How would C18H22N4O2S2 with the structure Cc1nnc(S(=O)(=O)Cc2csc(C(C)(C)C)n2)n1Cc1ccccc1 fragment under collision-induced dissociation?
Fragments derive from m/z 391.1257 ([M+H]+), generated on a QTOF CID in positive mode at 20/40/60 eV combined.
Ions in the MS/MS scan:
abundant (30-100%): 91.055 [C7H7+] / 154.069 [C8H12NS+] / 327.164 / 391.126 [C18H23N4O2S2+]
less abundant (5-30%): 98.006 [C4H4NS+]
low abundance (0-5%): 70.996 / 112.022 / 244.091
Collision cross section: 189.5
